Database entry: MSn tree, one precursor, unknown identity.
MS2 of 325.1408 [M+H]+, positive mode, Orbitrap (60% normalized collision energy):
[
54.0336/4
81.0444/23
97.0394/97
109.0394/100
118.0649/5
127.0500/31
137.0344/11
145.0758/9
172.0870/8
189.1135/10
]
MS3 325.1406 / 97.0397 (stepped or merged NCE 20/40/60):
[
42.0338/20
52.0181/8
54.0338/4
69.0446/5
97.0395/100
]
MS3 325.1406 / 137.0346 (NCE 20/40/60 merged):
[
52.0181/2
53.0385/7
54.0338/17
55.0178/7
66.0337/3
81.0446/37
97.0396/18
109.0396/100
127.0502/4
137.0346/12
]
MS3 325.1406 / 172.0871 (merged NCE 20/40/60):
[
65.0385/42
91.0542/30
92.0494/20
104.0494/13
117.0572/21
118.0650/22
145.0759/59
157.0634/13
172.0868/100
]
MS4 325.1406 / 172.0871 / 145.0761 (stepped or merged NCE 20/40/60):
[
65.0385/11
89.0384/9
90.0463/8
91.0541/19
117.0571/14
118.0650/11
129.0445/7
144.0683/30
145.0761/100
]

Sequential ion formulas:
C16H17N6O2+, minus C12H12N4O gives C4H5N2O+
C16H17N6O2+, minus C10H12N4 gives C6H5N2O2+
C16H17N6O2+, minus C6H7N3O2 gives C10H10N3+, minus CHN gives C9H9N2+
{"formula": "C16H16N6O2", "smiles": "Cn1nccc1-c1cncc(CNC(=O)Cn2ncccc2=O)c1"}
